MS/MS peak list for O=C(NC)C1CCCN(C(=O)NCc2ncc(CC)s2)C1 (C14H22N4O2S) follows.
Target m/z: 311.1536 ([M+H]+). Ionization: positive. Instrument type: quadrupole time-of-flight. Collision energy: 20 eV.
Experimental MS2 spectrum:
(112.0761, 26) C6H10NO+, (126.0377, 86) C6H8NS+, (143.1184, 1000) C7H15N2O+, (169.0436, 326) C7H9N2OS+, (311.1540, 67) C14H23N4O2S+.
